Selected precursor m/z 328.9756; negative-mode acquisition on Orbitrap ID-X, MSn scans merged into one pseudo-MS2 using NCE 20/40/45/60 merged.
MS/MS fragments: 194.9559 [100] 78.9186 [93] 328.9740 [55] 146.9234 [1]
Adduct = [M-H]-
Formula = C15H11BrN2S
Smiles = Brc1ccc(Nc2nc(-c3ccccc3)cs2)cc1
